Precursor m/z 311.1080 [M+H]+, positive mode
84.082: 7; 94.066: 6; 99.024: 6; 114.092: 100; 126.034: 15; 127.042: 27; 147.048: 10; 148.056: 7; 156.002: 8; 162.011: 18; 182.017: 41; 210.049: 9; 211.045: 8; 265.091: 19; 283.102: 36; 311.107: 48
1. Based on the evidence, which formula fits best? C14H16ClFN4O
2. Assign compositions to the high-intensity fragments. 114.092 C6H12NO+, 84.082 C5H10N+
3. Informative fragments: 84.082 = tetrahydropyridinium (piperidine type)
4. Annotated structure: OC1CCN(Cc2cn(-c3ccc(Cl)cc3F)nn2)CC1
5. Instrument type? Bruker timsTOF Pro 2
6. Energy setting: stepped 20/40/60 eV
7. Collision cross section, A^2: 175.4
